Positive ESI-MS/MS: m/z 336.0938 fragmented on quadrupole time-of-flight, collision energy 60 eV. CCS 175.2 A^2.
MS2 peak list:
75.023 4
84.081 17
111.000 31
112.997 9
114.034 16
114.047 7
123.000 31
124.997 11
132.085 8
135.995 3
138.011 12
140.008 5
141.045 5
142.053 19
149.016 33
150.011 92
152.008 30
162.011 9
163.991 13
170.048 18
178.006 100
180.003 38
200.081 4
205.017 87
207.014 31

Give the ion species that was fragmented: [M+H]+
Molecular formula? C16H18ClN3OS
Groups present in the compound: amide, thioether, benzene ring, pyrrolidine, pyrazole, aryl chloride
Give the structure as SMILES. CSCC1CCN(C(=O)c2c[nH]nc2-c2ccccc2Cl)C1
